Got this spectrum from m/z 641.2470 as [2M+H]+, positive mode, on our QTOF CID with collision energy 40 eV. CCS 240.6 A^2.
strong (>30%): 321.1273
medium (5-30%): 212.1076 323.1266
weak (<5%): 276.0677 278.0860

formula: C16H20N2O3S
rdbe: 8
groups: amide; sulfonamide; benzene ring
smiles: CN(C)S(=O)(=O)c1ccc2c(c1)N(C(=O)C1=CCCC1)CC2
name: 1-(cyclopent-1-ene-1-carbonyl)-N,N-dimethyl-2,3-dihydro-1H-indole-6-sulfonamide
